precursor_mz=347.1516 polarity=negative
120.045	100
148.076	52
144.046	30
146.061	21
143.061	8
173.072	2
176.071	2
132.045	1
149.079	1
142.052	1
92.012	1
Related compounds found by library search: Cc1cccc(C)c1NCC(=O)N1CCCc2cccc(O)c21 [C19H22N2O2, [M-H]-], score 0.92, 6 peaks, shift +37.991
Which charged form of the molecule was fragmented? [M-H]-
Formula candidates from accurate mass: C20H20N4O2 (+0.7 ppm), C13H20N10S (-1.3 ppm), C15H21ClN8 (+3.2 ppm), C16H26ClFN2O3 (-7.8 ppm); 62 CHNOPSFCl formulas within 10 ppm
Neutral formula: C20H20N4O2
Number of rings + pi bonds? 13
What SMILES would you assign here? O=C(NCc1ccc(-n2cccn2)cc1)c1cc2c([nH]c1=O)CCCC2
Compound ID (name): 2-oxo-N-{[4-(1H-pyrazol-1-yl)phenyl]methyl}-1,2,5,6,7,8-hexahydroquinoline-3-carboxamide
Which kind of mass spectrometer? Bruker timsTOF Pro 2
Collision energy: 60 eV
Collision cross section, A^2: 197.2
